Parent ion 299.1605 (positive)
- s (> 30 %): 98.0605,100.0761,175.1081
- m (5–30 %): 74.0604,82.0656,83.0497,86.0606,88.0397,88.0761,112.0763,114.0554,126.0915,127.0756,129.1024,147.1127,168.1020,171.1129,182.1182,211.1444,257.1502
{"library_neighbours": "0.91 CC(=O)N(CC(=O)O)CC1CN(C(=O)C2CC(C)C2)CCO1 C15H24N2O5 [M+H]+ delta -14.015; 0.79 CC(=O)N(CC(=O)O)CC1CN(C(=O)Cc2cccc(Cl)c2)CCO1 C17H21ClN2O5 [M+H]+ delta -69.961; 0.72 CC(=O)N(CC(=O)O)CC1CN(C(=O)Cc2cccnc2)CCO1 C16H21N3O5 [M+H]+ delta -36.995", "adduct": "[M+H]+", "candidate_formulas": "C13H28FO2PS (+0.2 ppm), C14H28ClFOS (-0.4 ppm), C14H22N2O5 (+1.2 ppm), C12H27O6P (-4.4 ppm); 26 CHNOPSFCl formulas within 10 ppm", "formula": "C14H22N2O5", "diagnostic_ions": "100.0761 = methylene-morpholinium", "smiles": "O1CCN(C(=O)C2CCC2)CC1CN(CC(=O)O)C(C)=O", "name": "2-{N-[(4-cyclobutanecarbonylmorpholin-2-yl)methyl]acetamido}acetic acid", "instrument": "Bruker timsTOF Pro 2", "collision_energy": "40 eV", "ccs": "166.3"}
